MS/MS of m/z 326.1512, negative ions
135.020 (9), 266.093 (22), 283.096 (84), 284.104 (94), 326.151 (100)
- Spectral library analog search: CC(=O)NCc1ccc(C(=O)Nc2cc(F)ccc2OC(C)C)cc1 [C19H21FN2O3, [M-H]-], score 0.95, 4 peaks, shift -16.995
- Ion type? [M-H]-
- Chemical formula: C18H21N3O3
- Fragmentation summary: 284.104 C15H14N3O3-, 283.096 C15H13N3O3-, 266.093 C15H12N3O2-, 135.020 C6H3N2O2-
- Degrees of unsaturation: 10
- Functional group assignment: amide; benzene ring; pyridine
- Structure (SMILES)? CC(=O)NCc1ccc(C(=O)Nc2ncccc2OC(C)C)cc1
- Instrument: Bruker timsTOF Pro 2
- Collision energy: 20 eV
- Collision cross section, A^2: 189.1
